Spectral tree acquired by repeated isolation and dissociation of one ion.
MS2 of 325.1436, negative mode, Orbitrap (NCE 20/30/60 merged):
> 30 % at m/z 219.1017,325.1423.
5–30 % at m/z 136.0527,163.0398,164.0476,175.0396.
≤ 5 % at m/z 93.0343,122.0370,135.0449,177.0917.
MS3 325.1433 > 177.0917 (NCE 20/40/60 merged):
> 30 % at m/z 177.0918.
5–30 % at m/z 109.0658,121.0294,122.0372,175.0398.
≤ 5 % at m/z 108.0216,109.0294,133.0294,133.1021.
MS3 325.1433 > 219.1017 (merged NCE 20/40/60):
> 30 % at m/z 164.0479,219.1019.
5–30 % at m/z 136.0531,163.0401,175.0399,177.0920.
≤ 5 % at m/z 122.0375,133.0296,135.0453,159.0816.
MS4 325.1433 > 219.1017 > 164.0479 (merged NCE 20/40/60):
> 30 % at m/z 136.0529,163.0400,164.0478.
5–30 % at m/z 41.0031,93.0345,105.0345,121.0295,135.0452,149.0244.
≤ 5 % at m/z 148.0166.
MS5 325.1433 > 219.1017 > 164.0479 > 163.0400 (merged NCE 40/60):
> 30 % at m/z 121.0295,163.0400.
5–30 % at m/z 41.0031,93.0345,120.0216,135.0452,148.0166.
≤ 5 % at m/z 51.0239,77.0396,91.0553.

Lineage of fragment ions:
C20H21O4- -(C9H8O2)-> C11H13O2-
C20H21O4- -(C7H6O)-> C13H15O3- -(C4H7)-> C9H8O3- -(H)-> C9H7O3-
{"adduct": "[M-H]-", "formula": "C20H22O4", "class": "Linear 1,3-diarylpropanoids / Chalcones and dihydrochalcones", "smiles": "CC(C)=CCc1c(O)ccc(C(=O)CCc2ccc(O)cc2)c1O", "name": "1-[2,4-dihydroxy-3-(3-methylbut-2-en-1-yl)phenyl]-3-(4-hydroxyphenyl)propan-1-one"}
